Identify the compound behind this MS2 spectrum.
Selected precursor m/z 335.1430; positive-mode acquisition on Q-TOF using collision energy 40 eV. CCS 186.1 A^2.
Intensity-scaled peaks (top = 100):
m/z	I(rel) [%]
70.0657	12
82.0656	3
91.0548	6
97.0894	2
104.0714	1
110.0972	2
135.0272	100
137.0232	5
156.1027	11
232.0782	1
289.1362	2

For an [M+H]+ ion, the uncharged species has mass 335.1430 - 1.0073 = 334.1357 Da.
For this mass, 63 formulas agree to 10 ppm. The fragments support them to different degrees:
C17H22N2O3S +1.8 ppm, 100%
C12H17F3N6O2 -2.3 ppm, 100%
C11H23N6O2PS +4.9 ppm, 100%
C14H20F2N2O5 +5.1 ppm, 100%
Explained-intensity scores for C17H22N2O3S and C12H17F3N6O2 are indistinguishable; the molecular formula is C17H22N2O3S (+1.8 ppm, RDBE 8).
Working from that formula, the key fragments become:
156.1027 C8H14NO2+, loss of C9H9NOS
135.0272 C8H7S+, loss of C9H16N2O3
91.0548 C7H7+, loss of C10H16N2O3S; benzyl/tropylium
70.0657 C4H8N+, loss of C13H15NO3S
Candidate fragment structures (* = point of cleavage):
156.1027 *C1CC(N(CC)CC(=O)O)C1
135.0272 *C1CSc2ccccc21
70.0657 *NC1CC(*)C1
The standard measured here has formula C17H22N2O3S and structure c12ccccc1SCC2C(=O)NC1CC(N(CC)CC(=O)O)C1.
